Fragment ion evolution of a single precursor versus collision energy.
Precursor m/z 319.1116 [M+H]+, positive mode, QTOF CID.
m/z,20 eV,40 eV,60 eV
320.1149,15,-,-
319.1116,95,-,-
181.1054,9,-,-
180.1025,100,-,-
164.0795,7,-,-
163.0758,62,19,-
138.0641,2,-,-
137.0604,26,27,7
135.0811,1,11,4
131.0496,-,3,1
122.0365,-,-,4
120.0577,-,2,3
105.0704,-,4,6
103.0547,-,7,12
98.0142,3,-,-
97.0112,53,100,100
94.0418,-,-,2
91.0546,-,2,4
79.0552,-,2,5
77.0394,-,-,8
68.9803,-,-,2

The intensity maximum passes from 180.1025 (C10H14NO2+) at low energy to 97.0112 (C5H5S+) at high energy.
1. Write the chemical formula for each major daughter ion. 180.1025 C10H14NO2+; 163.0758 C10H11O2+; 137.0604 C8H9O2+; 135.0811 C9H11O+; 103.0547 C8H7+; 97.0112 C5H5S+
2. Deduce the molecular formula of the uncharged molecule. C16H18N2O3S
3. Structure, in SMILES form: c1(OC)cccc2c1OCC(NC(=O)NCc1cccs1)C2
